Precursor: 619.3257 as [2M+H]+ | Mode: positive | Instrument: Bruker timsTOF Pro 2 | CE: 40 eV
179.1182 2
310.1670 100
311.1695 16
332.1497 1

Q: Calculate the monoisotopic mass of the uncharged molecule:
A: 309.1590
Q: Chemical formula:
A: C17H19N5O
Q: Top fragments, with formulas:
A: 310.1670 C17H20N5O+
Q: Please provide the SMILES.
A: CCc1nnc(C23CCCC2CN(c2cnccc2C#N)C3)o1
